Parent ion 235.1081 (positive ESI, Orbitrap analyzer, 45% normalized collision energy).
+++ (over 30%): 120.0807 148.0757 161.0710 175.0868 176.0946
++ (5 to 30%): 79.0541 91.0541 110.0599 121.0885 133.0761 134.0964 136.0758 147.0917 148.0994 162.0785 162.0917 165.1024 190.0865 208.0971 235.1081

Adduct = [M+H]+
Neutral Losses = C2H4O2 (acetic acid) to 175.0868
Formula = C12H14N2O3
Smiles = Cc1nc2onc(C)c2c(C)c1CCC(=O)O
